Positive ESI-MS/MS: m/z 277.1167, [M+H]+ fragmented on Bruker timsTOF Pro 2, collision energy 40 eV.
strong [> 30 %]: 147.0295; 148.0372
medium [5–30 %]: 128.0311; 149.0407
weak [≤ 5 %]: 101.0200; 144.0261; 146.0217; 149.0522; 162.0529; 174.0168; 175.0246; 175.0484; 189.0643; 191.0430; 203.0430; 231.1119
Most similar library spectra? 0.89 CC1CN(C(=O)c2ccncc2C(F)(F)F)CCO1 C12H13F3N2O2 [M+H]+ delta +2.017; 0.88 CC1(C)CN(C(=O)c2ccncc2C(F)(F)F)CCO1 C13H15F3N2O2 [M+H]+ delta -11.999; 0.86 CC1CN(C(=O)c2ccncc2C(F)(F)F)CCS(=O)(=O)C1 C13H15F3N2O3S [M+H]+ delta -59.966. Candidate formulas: C12H15F3N2O2 (+3.1 ppm), C12H18F2N2OS (-5.0 ppm), C10H20N4OS2 (+5.7 ppm), C15H14F2N2O (+7.3 ppm), C9H19F3N2O2S (-9.1 ppm); 22 CHNOPSFCl formulas within 10 ppm. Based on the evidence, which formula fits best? C12H15F3N2O2. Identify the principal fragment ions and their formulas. 203.0430 C8H6F3N2O+; 189.0643 C8H8F3N2+; 148.0372 C6H5F3N+; 147.0295 C6H4F3N+; 128.0311 C6H4F2N+. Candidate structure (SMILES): CC(C)C(O)CNC(=O)c1ccncc1C(F)(F)F. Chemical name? N-(2-hydroxy-3-methylbutyl)-3-(trifluoromethyl)pyridine-4-carboxamide.
